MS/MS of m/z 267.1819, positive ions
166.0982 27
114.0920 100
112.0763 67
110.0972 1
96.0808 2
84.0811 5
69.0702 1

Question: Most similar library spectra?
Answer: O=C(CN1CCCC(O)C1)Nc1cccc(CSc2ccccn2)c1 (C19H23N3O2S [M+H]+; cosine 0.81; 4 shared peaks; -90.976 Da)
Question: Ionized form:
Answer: [M+H]+
Question: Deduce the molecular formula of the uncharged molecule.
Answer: C13H22N4O2
Question: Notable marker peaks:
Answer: 84.0811 = tetrahydropyridinium (piperidine type)
Question: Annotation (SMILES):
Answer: OC1CCN(Cc2nnc(N3CCCCC3)o2)CC1
Question: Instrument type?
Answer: Bruker timsTOF Pro 2
Question: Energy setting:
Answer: 40 eV
Question: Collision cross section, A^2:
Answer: 169.9
